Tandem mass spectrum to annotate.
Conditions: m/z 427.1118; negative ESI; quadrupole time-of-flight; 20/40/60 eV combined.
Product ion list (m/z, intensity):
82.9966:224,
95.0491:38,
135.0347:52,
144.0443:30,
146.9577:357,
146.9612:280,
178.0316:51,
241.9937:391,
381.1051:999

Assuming [M+HCOO]-, subtracting the adduct gives 427.1118 - 44.9982 = 382.1136 Da for the neutral.
10 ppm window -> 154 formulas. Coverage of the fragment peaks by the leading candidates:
C10H21F3N4O6S +0.5 ppm, 100%
C16H22N4O3S2 +0.7 ppm, 100%
C14H24FN2O5PS +2.2 ppm, 100%
C11H23ClN8OS2 +2.9 ppm, 100%
Coverage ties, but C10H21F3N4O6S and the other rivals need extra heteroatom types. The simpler C16H22N4O3S2 is right (+0.7 ppm; RDBE 8).
Fragment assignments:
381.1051 C16H21N4O3S2-, loss of formic acid from the adduct (CH2O2)
241.9937 C9H8NO3S2-, loss of C8H15N3O2
178.0316 C9H8NOS-, loss of C8H15N3O4S
146.9577 C4H3O2S2-, loss of C13H20N4O3
82.9966 C4H3S-, loss of C13H20N4O5S
Proposed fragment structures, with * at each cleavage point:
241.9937 *C(=O)NC1CC(C)S(=O)(=O)c2sccc21
146.9577 *c1ccsc1S(*)(=O)=O
82.9966 *c1ccsc1*
We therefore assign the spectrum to Cc1cc(NC(=O)NC2CC(C)S(=O)(=O)c3sccc32)nn1C(C)C, a compound of formula C16H22N4O3S2.
